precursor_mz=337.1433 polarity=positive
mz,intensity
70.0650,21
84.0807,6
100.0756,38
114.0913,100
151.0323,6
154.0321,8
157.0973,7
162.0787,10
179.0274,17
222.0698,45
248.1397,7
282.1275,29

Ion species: [M+H]+. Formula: C14H20N6O2S. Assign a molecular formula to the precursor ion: C14H21N6O2S+. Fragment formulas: 114.0913 C6H12NO+; 100.0756 C5H10NO+; 70.0650 C4H8N+. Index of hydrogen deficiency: 8. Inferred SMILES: Cc1sc(-n2cnnn2)c(C(=O)NCCN2CCOCC2)c1C. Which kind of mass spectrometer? Orbitrap ID-X. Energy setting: stepped or merged NCE 15/20/60.
